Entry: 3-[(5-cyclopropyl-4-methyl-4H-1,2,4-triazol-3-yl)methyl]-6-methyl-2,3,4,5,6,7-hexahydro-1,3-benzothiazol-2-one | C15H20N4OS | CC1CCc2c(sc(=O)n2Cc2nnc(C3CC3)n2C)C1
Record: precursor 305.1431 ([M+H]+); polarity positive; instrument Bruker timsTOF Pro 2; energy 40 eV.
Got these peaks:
strong (>30%): 122.0719 [C6H8N3+] 136.0874 [C7H10N3+] 137.0951
medium (5-30%): 68.0498 81.0450 [C4H5N2+] 96.0688 154.0692 [C8H12NS+]
